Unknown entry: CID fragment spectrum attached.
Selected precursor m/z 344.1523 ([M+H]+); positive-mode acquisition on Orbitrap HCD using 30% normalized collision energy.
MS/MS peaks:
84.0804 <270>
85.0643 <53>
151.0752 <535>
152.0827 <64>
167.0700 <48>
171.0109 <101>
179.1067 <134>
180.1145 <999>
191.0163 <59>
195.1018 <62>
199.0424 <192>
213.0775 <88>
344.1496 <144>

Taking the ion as [M+H]+, the neutral mass is 344.1523 - 1.0073 = 343.1450 Da.
Elemental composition C16H25NO5S (-0.9 ppm, RDBE 5), picked from 24 formulas within 5 ppm.
Breaking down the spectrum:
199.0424 C9H11O3S+, loss of C7H15NO2
180.1145 C11H16O2+, loss of C5H10NO3S
179.1067 C11H15O2+, loss of C5H11NO3S
152.0827 C9H12O2+, loss of C7H14NO3S
151.0752 C9H11O2+, loss of C7H15NO3S
85.0643 C5H9O+, loss of C11H17NO4S
84.0804 C5H10N+, loss of C11H16O5S
Fragmentation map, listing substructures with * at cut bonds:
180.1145 *c1cc(OCC)c(C)cc1OCC
179.1067 *c1cc(OCC)c(C)cc1OCC
85.0643 *CC1CCCO1
Output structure CCOc1cc(S(=O)(=O)NCC2CCCO2)c(OCC)cc1C, formula C16H25NO5S.
